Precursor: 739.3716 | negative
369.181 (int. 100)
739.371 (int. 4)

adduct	[2M-H]-
formula	C21H26N2O4
fragments	369.181 C21H25N2O4-
instrument	Bruker timsTOF Pro 2
collision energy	20 eV
ccs	261.0
